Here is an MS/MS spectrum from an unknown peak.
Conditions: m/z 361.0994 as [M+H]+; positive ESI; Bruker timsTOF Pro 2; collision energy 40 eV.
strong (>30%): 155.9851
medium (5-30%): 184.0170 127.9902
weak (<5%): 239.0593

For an [M+H]+ ion, the uncharged species has mass 361.0994 - 1.0073 = 360.0921 Da.
formula_candidates=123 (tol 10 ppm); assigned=C15H21ClN2O4S; error=+3.0 ppm; rdbe=6
Going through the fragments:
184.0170 C8H7ClNO2+, loss of C7H15NO2S
155.9851 C6H3ClNO2+, loss of C9H19NO2S
127.9902 C5H3ClNO+, loss of C10H19NO3S
Solution: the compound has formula C15H21ClN2O4S and SMILES CCOc1ncc(C(=O)N2CCC(S(=O)(=O)CC)CC2)cc1Cl.
Heads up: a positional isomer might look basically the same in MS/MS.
